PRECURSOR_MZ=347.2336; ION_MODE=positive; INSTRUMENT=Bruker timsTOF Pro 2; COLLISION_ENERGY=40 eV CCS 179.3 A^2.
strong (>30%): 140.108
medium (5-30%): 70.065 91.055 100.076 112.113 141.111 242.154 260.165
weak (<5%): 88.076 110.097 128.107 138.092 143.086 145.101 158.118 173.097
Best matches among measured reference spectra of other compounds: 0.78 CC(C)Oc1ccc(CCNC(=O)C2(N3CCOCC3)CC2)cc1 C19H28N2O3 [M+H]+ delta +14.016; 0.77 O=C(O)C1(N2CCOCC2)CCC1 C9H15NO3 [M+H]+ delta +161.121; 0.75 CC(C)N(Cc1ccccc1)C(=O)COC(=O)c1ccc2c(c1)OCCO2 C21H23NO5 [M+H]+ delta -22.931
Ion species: [M+H]+
Molecular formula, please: C20H30N2O3
Assign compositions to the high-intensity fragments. 242.154 C16H20NO+; 140.108 C8H14NO+; 100.076 C5H10NO+; 91.055 C7H7+; 70.065 C4H8N+
Identify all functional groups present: amide; alcohol; tertiary amine; benzene ring; morpholine
2D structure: CC(O)(CNC(=O)CC1CC(c2ccccc2)C1)CN1CCOCC1
